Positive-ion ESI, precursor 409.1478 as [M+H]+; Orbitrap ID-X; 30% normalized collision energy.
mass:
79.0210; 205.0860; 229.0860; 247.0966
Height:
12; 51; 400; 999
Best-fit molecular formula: C20H24O9
Assign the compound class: Organooxygen compounds
Natural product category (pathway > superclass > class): Polyketides / Naphthalenes / Naphthalenes and derivatives
Identify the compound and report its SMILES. COc1cc(OC2OC(CO)C(O)C(O)C2O)cc2cc(C)c(C(C)=O)c(O)c12
Q: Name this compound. Tinnevellin glucoside
What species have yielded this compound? Senna alexandrina
